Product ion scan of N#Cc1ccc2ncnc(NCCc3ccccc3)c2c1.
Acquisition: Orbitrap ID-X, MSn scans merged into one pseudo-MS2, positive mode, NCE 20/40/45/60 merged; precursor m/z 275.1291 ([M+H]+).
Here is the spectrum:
strong (>30%): 95.0492 103.0542 105.0698 275.1295
medium (5-30%): 51.0230 77.0386 79.0542 171.0667
weak (<5%): 53.0386 100.0182 154.0400 155.0353 183.0668
